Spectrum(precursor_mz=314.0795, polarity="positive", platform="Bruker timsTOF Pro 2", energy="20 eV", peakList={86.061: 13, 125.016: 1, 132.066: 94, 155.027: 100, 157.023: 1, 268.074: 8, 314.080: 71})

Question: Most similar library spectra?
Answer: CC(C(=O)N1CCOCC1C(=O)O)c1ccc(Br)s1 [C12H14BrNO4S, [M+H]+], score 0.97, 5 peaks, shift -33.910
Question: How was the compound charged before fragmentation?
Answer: [M+H]+
Question: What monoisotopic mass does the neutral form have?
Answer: 313.0717
Question: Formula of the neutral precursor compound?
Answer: C14H16ClNO5
Question: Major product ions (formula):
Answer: 268.074 C13H15ClNO3+, 155.027 C8H8ClO+, 132.066 C5H10NO3+, 86.061 C4H8NO+
Question: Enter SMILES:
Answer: COc1ccc(Cl)cc1CC(=O)N1CCOC(C(=O)O)C1
